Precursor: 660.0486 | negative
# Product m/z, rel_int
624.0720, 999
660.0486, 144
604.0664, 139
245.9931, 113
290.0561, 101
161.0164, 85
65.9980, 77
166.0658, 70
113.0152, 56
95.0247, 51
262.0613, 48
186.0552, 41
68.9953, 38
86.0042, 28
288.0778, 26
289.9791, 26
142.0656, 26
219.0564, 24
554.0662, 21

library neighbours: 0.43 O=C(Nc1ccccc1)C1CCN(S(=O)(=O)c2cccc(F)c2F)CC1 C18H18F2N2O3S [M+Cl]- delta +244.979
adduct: [M+Cl]-
neutral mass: 625.0815
formula: C26H17ClF9N3O3
class: Benzenoids > Naphthalenes > Naphthalenecarboxylic acids and derivatives
smiles: C(F)(F)(F)CNC(=O)CNC(=O)c1ccc(C2=NOC(c3cc(Cl)cc(C(F)(F)F)c3)(C(F)(F)F)C2)c2ccccc12
name: Afoxolaner
instrument: Orbitrap ID-X
collision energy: stepped or merged NCE 15/20/60
